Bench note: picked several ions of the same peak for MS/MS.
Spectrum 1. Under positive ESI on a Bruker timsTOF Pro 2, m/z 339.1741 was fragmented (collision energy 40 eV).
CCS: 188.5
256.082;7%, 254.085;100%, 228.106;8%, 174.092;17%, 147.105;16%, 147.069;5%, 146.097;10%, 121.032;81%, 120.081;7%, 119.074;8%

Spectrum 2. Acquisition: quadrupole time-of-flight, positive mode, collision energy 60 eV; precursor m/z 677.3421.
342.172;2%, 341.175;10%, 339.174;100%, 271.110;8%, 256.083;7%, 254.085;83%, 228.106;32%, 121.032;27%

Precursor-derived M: 338.1668 from 339.1741 as [M+H]+; 338.1674 from 677.3421 as [2M+H]+.
Q: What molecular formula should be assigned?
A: C17H26N2O3S
Q: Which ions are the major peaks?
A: from the [M+H]+ precursor, 254.085 C12H16NO3S+; 174.092 C11H12NO+; 147.105 C10H13N+; 146.097 C10H12N+; 121.032 C4H9O2S+
Q: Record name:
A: N-cyclopentyl-4-[(3-methanesulfonylpropyl)amino]-3-methylbenzamide
Q: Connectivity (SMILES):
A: Cc1cc(C(=O)NC2CCCC2)ccc1NCCCS(C)(=O)=O
